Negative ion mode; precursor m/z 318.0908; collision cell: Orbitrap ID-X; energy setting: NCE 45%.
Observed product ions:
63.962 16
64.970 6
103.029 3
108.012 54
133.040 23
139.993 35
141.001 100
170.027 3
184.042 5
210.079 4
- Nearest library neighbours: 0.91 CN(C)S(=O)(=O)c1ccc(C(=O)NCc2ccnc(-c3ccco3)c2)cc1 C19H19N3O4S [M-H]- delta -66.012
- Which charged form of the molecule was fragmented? [M-H]-
- State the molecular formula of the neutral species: C15H17N3O3S
- Determine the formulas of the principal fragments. 141.001 C6H5O2S-, 133.040 C7H5N2O-, 108.012 C2H6NO2S-, 64.970 HO2S-, 63.962 O2S-
- Compound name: 4-(dimethylsulfamoyl)-N-(pyridin-2-ylmethyl)benzamide
- Structural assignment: CN(C)S(=O)(=O)c1ccc(C(=O)NCc2ccccn2)cc1
